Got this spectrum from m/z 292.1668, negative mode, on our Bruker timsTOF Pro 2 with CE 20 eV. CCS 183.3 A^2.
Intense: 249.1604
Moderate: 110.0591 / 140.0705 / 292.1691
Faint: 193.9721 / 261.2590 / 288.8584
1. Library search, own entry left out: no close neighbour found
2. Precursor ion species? [M-H]-
3. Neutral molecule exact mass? 293.1739
4. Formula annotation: C15H23N3O3
5. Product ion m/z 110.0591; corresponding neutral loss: C9H14N2O2
6. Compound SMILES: CC(C)n1cc(CNC(=O)CCCC2CC2)c(=O)[nH]c1=O
